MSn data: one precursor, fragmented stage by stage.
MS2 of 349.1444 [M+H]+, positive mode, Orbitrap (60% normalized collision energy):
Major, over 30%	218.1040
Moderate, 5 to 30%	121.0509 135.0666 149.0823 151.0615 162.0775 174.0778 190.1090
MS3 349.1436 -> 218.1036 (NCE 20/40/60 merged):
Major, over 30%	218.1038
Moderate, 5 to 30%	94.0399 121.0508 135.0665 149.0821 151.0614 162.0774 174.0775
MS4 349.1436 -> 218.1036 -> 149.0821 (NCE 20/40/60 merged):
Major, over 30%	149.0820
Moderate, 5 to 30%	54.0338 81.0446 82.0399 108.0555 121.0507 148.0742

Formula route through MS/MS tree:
C15H21N6O2S+ -(C5H9NOS)-> C10H12N5O+
Give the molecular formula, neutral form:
C15H20N6O2S
SMILES:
Cc1nnc2c(N3CCOC(C(=O)N4CCSCC4)C3)nccn12
